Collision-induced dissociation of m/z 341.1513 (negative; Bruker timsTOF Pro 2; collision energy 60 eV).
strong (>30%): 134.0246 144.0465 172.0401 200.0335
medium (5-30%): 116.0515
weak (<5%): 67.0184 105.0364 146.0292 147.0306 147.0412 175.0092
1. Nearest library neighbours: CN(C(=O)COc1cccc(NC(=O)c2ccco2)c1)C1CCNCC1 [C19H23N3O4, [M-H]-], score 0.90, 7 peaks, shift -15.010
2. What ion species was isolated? [M-H]-
3. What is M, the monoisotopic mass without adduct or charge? 342.1580
4. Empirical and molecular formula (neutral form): C19H22N2O4
5. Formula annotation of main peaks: 172.0401 C10H6NO2-, 144.0465 C9H6NO-, 134.0246 C7H4NO2-
6. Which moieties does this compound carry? amide; benzene ring; furan
7. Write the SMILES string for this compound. O=C(Nc1cccc(OCC(=O)N2CCCCCC2)c1)c1ccco1
